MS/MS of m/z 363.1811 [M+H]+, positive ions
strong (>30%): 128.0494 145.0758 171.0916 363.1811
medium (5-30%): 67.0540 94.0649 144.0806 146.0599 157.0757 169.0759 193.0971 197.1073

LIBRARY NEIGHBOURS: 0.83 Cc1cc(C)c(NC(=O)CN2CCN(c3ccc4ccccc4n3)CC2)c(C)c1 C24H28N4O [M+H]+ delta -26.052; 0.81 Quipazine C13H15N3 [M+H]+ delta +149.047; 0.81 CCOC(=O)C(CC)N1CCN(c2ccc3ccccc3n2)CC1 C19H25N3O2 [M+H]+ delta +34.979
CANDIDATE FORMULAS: C16H23ClN8 (+1.1 ppm), C21H22N4O2 (-1.2 ppm), C14H22N10S (-3.1 ppm), C15H27ClN4O4 (+4.8 ppm); 33 CHNOPSFCl formulas within 5 ppm
FORMULA: C21H22N4O2
SMILES: O=C(c1onc2c1CCCC2)N1CCN(c2ccc3ccccc3n2)CC1
INSTRUMENT: Orbitrap ID-X, MSn scans merged into one pseudo-MS2
COLLISION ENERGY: NCE 20/40/45/60 merged
